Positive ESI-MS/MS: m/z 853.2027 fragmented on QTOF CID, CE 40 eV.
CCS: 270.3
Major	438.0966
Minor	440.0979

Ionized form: [2M+Na]+. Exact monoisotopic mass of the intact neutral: 415.1065. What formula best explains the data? C19H20F3NO4S.
